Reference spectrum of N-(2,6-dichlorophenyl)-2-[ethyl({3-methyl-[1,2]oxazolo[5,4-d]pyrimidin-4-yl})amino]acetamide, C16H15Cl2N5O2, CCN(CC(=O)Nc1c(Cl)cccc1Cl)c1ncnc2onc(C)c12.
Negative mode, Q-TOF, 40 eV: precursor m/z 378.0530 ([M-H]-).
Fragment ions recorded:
dominant [above 30% of base peak] at m/z 159.9721.
intermediate [5-30%] at m/z 128.0716	145.0163	146.0366	147.0445	149.0461	150.0671	151.9923	160.0383	161.0217	161.0464	174.0193	177.0783	188.0332	312.0289.
minor [below 5%] at m/z 130.0507	147.0324	148.0408	176.0708	178.0623.
Collision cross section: 179.9
